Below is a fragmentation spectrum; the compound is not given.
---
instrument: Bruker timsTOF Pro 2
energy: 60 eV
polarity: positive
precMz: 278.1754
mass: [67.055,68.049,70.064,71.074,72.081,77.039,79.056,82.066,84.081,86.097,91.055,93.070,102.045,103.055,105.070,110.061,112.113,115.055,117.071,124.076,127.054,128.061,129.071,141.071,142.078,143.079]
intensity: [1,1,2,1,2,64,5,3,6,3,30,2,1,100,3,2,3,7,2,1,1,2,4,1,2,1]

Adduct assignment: [M+H]+
Elemental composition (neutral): C16H23NO3
What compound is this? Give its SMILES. C1CCN(C(=O)C(O)Cc2ccccc2)CC(C)(C)O1
